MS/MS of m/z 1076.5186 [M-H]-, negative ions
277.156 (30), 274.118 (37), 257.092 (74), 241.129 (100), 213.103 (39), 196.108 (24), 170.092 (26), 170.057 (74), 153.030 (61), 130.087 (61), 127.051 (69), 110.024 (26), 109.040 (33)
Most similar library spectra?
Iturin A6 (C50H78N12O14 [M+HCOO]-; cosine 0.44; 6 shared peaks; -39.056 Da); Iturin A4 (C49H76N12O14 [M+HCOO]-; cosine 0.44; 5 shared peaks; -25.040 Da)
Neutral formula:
C50H71N13O14
Assign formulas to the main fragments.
277.156 C15H21N2O3-, 257.092 C14H13N2O3-, 130.087 C6H12NO2-
Functional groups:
carboxylic acid; amide; primary amine; benzene ring; pyrrolidine
Structure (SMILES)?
CCC(C)C(NC(=O)C(Cc1ccccc1)NC(=O)C(CCC(N)=O)NC(=O)CNC(=O)C(CC(N)=O)NC(=O)C(CCC(N)=O)NC(=O)C1CCCN1C(=O)C(CCC(N)=O)NC(=O)C(N)Cc1ccccc1)C(=O)O
Record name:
Nucleoprotein (396-404)
Instrument:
Orbitrap ID-X
Which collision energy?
NCE 45%
